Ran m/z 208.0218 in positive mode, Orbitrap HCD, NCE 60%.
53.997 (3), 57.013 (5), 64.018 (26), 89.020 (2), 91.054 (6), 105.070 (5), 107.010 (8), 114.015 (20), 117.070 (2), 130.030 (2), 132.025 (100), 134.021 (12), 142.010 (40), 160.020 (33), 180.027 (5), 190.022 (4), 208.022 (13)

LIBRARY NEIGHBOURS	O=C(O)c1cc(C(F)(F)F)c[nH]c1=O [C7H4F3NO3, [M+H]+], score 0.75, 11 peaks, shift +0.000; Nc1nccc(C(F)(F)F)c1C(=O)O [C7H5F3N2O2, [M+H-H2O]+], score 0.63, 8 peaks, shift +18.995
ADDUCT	[M+H]+
FORMULA	C7H4F3NO3
FRAGMENTS	180.027 C6H5F3NO2+; 160.020 C6H4F2NO2+; 142.010 C6H2F2NO+; 134.021 C5H3F3N+; 114.015 C5H2F2N+; 64.018 C4H2N+
SMILES	O=C(O)c1ccc(C(F)(F)F)[nH]c1=O
